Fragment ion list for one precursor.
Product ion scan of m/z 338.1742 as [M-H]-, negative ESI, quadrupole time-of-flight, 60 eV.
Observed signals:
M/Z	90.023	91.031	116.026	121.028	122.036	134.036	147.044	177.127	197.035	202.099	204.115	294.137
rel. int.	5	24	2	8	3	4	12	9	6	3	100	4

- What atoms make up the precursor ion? C17H20N7O-
- Key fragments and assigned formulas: 204.115 C11H14N3O-; 134.036 C6H4N3O-; 122.036 C5H4N3O-; 91.031 C5H3N2-; 90.023 C5H2N2-
- Looking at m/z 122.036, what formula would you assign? C5H4N3O-
- Elemental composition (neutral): C17H21N7O
- Predicted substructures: amide, pyridine, pyrazole
- Deduced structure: C(=O)(Nc1cc(C2CCCCCC2)[nH]n1)c1cnc2c(c1)nnn2C
- Which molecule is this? N-(5-cycloheptyl-1H-pyrazol-3-yl)-3-methyl-3H-[1,2,3]triazolo[4,5-b]pyridine-6-carboxamide
